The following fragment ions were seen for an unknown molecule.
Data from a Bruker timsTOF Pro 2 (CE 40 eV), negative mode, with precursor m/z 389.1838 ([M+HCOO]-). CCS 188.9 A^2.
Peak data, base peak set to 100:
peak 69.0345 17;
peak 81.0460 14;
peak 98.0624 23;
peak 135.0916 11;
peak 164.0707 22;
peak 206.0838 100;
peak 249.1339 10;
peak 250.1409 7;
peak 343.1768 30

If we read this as [M+HCOO]-, the neutral should be 389.1838 - 44.9982 = 344.1856 Da.
Mass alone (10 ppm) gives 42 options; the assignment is C18H24N4O3, error +2.2 ppm, RDBE 9.
Top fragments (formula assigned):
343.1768 C18H23N4O3-, loss of formic acid from the adduct (CH2O2)
206.0838 C11H12NO3-, loss of C8H13N3O2
164.0707 C9H10NO2-, loss of C10H15N3O3
135.0916 C8H11N2-, loss of C11H14N2O5
98.0624 C5H8NO-, loss of C14H17N3O4
81.0460 C4H5N2-, loss of C15H20N2O5
69.0345 C4H5O-, loss of C15H20N4O4
Identified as n1ccc(C2C(C(=O)NCc3occc3C)CCC(=O)N2CC)n1C (molecular formula C18H24N4O3).
